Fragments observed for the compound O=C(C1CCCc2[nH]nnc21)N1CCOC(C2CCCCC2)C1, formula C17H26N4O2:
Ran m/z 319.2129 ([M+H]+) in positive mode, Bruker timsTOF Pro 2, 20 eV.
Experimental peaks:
319.2130:100[C17H27N4O2+] 291.2075:39 170.1551:18[C10H20NO+] 193.1094:17[C9H13N4O+] 122.0613:16[C7H8NO+] 196.1342:12[C11H18NO2+] 195.1139:9 166.0883:8[C9H12NO2+] 211.1197:7[C9H15N4O2+] 109.1022:7[C8H13+] 94.0656:3[C6H8N+] 165.1031:3 223.1198:2[C10H15N4O2+] 208.1336:2[C12H18NO2+] 301.2028:2[C17H25N4O+]
